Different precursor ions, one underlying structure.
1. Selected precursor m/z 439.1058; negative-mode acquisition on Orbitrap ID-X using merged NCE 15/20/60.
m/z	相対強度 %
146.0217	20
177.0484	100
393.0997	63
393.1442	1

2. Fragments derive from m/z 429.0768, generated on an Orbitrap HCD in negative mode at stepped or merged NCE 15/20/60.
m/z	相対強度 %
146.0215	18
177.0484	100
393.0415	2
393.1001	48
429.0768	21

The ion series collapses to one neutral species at 394.1076 from 439.1058 as [M+HCOO]-; 394.1074 from 429.0768 as [M+Cl]-.
{"formula": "C18H17F3N4OS", "fragments": "from the [M+Cl]- precursor, 393.1001 C18H16F3N4OS-", "smiles": "Cc1nn(CCNC(=O)c2ccc(C(F)(F)F)nc2)c(C)c1-c1ccsc1"}
